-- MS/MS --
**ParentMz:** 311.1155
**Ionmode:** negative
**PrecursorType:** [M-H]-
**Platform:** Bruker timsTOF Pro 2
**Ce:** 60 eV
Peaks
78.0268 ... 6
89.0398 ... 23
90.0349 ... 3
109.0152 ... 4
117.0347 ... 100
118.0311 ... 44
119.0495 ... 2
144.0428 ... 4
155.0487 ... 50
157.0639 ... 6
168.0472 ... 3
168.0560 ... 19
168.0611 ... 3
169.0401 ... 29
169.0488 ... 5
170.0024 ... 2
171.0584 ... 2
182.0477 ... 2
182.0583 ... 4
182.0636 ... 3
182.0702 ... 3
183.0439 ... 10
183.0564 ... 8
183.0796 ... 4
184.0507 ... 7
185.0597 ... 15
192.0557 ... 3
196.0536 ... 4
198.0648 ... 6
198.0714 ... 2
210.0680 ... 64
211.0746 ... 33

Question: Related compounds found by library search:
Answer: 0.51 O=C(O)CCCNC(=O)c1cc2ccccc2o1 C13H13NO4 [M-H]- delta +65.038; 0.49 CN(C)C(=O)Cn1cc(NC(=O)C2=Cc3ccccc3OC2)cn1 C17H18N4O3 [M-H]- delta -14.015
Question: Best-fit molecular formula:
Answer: C16H16N4O3
Question: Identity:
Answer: N-[3-(3-methoxyphenyl)-1-methyl-1H-pyrazol-5-yl]-3-methyl-1,2-oxazole-5-carboxamide
Question: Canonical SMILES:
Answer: COc1cccc(-c2cc(NC(=O)c3cc(C)no3)n(C)n2)c1
